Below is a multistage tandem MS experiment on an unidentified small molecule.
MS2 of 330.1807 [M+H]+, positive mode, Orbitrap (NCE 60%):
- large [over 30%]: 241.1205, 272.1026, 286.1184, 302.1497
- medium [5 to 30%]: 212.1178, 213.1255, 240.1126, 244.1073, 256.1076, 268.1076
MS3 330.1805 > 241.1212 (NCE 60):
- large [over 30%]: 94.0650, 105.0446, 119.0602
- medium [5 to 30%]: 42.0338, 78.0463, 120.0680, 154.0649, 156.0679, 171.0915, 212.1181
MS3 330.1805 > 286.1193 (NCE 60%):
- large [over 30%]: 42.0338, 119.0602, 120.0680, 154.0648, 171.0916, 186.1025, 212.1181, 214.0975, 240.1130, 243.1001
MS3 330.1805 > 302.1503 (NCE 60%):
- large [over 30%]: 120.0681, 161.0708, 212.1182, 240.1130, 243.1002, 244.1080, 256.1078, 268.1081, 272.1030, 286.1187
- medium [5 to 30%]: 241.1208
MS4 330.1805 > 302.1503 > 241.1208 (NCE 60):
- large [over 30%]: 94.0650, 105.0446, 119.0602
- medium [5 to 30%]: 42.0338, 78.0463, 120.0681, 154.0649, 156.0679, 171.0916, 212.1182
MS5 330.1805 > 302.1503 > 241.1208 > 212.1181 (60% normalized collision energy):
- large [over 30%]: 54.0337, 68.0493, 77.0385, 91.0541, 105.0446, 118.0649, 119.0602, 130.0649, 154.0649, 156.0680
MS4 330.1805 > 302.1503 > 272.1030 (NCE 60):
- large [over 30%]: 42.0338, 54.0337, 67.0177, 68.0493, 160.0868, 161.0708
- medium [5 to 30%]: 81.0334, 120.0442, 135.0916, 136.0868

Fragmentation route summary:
C18H24N3O3+ -(C3H8)-> C15H16N3O3+
C18H24N3O3+ -(C2H4)-> C16H20N3O3+ -(C2H5O2)-> C14H15N3O+ -(CHO)-> C13H14N3+
C18H24N3O3+ -(C2H4)-> C16H20N3O3+ -(C2H6)-> C14H14N3O3+
- Which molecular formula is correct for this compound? C18H23N3O3
- Connectivity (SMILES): c1(OC)c(OC)cc(Nc2cc(C3CCC3)nc(C)n2)cc1OC
